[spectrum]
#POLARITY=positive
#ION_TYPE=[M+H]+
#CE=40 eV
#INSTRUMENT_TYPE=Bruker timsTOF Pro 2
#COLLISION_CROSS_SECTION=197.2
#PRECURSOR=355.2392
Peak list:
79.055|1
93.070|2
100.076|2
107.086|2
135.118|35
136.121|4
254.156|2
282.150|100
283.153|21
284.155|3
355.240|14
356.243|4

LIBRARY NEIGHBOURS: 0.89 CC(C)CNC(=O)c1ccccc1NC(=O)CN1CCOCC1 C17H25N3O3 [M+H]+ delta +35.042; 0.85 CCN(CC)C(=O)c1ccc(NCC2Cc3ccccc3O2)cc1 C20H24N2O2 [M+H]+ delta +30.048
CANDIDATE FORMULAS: C14H32ClFN6O (+2.6 ppm), C22H30N2O2 (+3.4 ppm), C12H28F2N8O2 (+4.5 ppm), C17H28F2N6 (-6.9 ppm), C15H27FN8O (+7.7 ppm); 29 CHNOPSFCl formulas within 10 ppm
FORMULA: C22H30N2O2
SMILES: CCN(CC)C(=O)c1cccc(NC(=O)C23CC4CC(CC(C4)C2)C3)c1
NAME: N-[3-(diethylcarbamoyl)phenyl]adamantane-1-carboxamide
